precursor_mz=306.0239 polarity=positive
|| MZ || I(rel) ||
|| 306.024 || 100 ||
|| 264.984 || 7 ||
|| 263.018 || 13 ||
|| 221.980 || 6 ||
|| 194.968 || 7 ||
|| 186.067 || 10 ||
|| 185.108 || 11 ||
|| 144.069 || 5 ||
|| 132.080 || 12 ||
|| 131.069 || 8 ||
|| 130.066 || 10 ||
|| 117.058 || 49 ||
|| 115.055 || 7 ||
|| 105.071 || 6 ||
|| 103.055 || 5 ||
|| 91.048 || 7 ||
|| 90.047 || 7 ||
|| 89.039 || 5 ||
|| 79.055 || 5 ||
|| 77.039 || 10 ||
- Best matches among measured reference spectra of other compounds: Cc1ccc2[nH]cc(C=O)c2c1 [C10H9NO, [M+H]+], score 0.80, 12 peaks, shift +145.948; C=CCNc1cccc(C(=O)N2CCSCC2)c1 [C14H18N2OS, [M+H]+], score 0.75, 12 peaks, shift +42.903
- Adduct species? [M+H]+
- What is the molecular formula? C13H12BrN3O
- Which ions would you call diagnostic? 77.039 = phenyl
- Does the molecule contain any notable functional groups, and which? aniline nitrogen; benzene ring; pyrimidine; aryl bromide
- Any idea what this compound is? 3-[(5-bromopyrimidin-2-yl)oxy]-N-(prop-2-en-1-yl)aniline
- Translate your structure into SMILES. C=CCNc1cccc(Oc2ncc(Br)cn2)c1
- Which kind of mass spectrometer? Bruker timsTOF Pro 2
- Energy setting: 20/40/60 eV combined
- Collision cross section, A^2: 162.3
